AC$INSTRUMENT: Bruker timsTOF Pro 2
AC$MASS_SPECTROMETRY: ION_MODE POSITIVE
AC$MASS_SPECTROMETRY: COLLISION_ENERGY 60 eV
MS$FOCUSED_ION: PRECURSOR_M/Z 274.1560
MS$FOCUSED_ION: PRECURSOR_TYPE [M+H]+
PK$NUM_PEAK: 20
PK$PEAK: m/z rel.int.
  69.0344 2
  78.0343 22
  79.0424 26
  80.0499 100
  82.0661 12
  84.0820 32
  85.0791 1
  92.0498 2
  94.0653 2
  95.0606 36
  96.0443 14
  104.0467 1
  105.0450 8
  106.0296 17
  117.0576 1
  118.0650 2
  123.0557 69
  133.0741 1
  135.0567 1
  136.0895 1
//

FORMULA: C15H19N3O2
SMILES: O=C(NC1CCN(C(=O)C2CC2)CC1)c1ccncc1
